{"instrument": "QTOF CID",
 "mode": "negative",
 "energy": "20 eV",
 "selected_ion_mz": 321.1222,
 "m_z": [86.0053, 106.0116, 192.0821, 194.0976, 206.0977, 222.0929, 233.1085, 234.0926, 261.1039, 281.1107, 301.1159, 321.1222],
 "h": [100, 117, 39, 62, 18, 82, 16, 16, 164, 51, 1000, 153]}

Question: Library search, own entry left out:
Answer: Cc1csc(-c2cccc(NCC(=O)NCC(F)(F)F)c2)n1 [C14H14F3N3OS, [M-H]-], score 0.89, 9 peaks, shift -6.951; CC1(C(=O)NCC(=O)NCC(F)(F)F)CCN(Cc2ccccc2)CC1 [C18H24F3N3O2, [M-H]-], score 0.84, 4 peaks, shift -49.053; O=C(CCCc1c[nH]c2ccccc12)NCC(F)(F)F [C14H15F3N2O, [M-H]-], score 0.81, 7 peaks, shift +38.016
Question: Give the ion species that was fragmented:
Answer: [M-H]-
Question: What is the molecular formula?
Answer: C17H17F3N2O
Question: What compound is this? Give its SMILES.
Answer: O=C(CNc1ccccc1Cc1ccccc1)NCC(F)(F)F
Question: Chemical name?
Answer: 2-[(2-benzylphenyl)amino]-N-(2,2,2-trifluoroethyl)acetamide
